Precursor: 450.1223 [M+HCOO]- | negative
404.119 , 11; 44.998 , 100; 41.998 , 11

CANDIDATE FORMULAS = C15H30Cl2NO5P (+0.6 ppm), C14H22F3NO9 (-1.4 ppm), C20H21ClFN3O3 (-3.6 ppm), C12H21FN9O2PS (-4.8 ppm); 75 CHNOPSFCl formulas within 5 ppm
FORMULA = C20H21ClFN3O3
INSTRUMENT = Orbitrap ID-X
COLLISION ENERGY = 15% (normalized)
